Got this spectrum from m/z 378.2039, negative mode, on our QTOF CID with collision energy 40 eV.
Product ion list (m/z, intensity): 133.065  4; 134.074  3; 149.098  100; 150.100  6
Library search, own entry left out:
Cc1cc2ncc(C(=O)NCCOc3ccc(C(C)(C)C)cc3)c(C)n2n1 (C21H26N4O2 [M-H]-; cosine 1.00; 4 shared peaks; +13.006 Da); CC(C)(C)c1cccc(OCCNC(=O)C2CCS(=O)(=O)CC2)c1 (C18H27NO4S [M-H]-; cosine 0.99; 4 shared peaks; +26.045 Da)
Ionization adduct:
[M+HCOO]-
Provide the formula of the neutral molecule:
C18H27N3O3
Structural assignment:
CC1C(=O)NCCN1C(=O)NCCOc1cccc(C(C)(C)C)c1
So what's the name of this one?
N-[2-(3-tert-butylphenoxy)ethyl]-2-methyl-3-oxopiperazine-1-carboxamide
